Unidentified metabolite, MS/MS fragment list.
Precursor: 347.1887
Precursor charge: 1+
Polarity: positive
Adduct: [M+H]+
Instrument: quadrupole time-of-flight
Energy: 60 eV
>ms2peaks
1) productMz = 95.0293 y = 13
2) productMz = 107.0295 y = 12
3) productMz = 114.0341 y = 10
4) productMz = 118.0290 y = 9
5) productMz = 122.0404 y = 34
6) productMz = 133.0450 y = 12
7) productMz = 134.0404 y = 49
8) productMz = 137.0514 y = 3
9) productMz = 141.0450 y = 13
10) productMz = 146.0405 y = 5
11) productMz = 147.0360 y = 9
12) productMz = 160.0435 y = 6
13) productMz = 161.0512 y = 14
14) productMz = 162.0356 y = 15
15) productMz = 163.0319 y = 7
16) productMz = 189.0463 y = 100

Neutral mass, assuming [M+H]+: 347.1887 - 1.0073 = 346.1814 Da.
Q: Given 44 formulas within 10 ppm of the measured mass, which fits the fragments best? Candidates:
C18H23FN4O2 +2.7 ppm, 98%
C11H20F2N10O +7.1 ppm, 44%
C23H23FN2 -9.0 ppm, 58%
Most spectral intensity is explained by C18H23FN4O2; it sits at +2.7 ppm with RDBE 9.
Peak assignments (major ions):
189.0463 C10H6FN2O+, loss of C8H18N2O
161.0512 C9H6FN2+, loss of C9H18N2O2
160.0435 C9H5FN2+, loss of C9H19N2O2
146.0405 C9H5FN+, loss of C9H19N3O2
141.0450 C9H5N2+, loss of C9H19FN2O2
95.0293 C6H4F+, loss of C12H20N4O2
Final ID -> CCC(O)CN1CCN(C(=O)c2cnn(-c3ccccc3F)c2)CC1 | C18H23FN4O2
Some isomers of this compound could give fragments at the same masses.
